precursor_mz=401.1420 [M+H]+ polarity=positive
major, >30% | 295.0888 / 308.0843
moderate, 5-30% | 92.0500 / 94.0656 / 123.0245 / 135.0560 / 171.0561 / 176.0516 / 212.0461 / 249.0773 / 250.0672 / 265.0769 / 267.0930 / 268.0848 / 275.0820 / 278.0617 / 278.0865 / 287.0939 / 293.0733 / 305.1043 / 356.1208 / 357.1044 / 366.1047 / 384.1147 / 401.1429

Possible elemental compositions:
C10H24F4N6O2S2 (+2.2 ppm), C23H17FN4O2 (+2.9 ppm), C15H27ClF2N4S2 (+3.4 ppm), C13H29N4O4PS2 (-5.1 ppm), C14H26Cl2F4N2O2 (+9.9 ppm); 159 CHNOPSFCl formulas within 10 ppm
Molecular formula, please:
C23H17FN4O2
Predicted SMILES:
O=C1c2[nH]nc(-c3ccccc3O)c2C(c2ccc(F)cc2)N1Cc1cccnc1
What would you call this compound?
4-(4-fluorophenyl)-3-(2-hydroxyphenyl)-5-[(pyridin-3-yl)methyl]-1H,4H,5H,6H-pyrrolo[3,4-c]pyrazol-6-one
Instrument:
Bruker timsTOF Pro 2
Which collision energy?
40 eV
Collision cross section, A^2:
195.8
